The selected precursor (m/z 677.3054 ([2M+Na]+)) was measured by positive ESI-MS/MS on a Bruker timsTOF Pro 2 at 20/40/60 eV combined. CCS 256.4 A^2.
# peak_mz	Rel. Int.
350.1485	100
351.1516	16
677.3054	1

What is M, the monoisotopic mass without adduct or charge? 327.1583
Candidate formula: C18H21N3O3
Assign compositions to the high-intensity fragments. 350.1485 C18H21N3NaO3+
